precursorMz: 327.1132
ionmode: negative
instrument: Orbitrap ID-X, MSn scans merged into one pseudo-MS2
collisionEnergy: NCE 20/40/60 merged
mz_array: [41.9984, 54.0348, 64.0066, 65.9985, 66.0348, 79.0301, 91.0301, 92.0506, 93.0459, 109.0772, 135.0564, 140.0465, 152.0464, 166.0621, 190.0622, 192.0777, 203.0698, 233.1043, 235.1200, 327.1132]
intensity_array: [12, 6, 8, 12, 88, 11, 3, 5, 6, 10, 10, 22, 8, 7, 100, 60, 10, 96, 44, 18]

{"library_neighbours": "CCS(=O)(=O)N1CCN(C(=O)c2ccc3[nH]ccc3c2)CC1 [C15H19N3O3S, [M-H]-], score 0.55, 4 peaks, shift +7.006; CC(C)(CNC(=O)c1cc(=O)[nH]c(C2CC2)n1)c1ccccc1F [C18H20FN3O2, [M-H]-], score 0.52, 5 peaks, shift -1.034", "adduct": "[M-H]-", "candidate_formulas": "C13H20N4O4S (-0.2 ppm), C13H17F5N2O2 (-1.7 ppm), C8H21ClN8O2S (+2.5 ppm), C15H21ClN2O4 (+4.5 ppm); 28 CHNOPSFCl formulas within 5 ppm", "formula": "C13H20N4O4S", "fragments": "235.1200 C11H15N4O2-, 233.1043 C11H13N4O2-, 192.0777 C9H10N3O2-, 190.0622 C9H8N3O2-, 66.0348 C4H4N-", "smiles": "CCS(=O)(=O)N1CC2CN(c3cc(=O)n(C)c(=O)[nH]3)CC2C1"}
